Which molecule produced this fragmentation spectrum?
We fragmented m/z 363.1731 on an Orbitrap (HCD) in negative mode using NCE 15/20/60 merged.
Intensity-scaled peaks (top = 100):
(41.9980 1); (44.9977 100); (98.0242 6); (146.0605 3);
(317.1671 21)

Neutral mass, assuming [M+HCOO]-: 363.1731 - 44.9982 = 318.1749 Da.
Formula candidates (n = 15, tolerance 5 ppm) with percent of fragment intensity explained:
C11H23FN8S -0.5 ppm, 100%
C18H23FN2O2 +1.7 ppm, 100%
C15H24F2N2O3 -1.9 ppm, 98%
Although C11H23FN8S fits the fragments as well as C18H23FN2O2 does, the formula is C18H23FN2O2 (+1.7 ppm, RDBE 8).
Key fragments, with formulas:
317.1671 C18H22FN2O2-, loss of formic acid from the adduct (CH2O2)
146.0605 C9H8NO-, loss of C10H16FNO3
98.0242 C4H4NO2-, loss of C15H20FNO2
Annotation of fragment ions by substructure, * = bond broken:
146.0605 *C(=O)NCc1c(*)cccc1C
It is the C18H23FN2O2 compound drawn as Cc1cccc(F)c1CNC(=O)C1CC(=O)N(C2CCCC2)C1.
